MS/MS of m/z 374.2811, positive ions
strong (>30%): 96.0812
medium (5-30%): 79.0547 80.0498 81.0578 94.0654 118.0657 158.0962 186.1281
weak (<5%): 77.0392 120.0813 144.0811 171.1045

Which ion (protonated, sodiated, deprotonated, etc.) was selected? [M+H]+. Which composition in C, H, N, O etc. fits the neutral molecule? C22H35N3O2. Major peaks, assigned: 186.1281 C13H16N+; 118.0657 C8H8N+; 96.0812 C6H10N+. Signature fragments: 77.0392 = phenyl. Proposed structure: CC(C)CC(=O)N1CCC(CNc2ccccc2CN2CCOCC2)CC1. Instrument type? Bruker timsTOF Pro 2. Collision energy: 60 eV. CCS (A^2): 187.6.
